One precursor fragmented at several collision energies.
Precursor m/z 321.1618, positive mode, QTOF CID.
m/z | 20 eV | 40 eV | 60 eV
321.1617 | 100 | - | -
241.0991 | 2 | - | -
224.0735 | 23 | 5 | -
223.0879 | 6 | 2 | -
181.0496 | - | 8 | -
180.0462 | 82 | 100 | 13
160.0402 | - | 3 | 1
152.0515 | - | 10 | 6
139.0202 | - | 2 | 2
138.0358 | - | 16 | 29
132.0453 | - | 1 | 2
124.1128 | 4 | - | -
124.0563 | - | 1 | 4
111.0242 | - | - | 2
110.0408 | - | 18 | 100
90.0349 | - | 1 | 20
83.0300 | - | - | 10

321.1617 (C17H22FN2O3+) rules the low-energy spectrum, and 110.0408 (C6H5FN+) rules the high-energy one.
What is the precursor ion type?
[M+H]+
Q: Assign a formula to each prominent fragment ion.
224.0735 C11H11FNO3+, 180.0462 C9H7FNO2+, 152.0515 C8H7FNO+, 138.0358 C7H5FNO+, 110.0408 C6H5FN+
Formula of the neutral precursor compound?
C17H21FN2O3
Q: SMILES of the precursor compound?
CC(=O)Nc1cc(C(=O)N2CCOC3CCCCC32)ccc1F
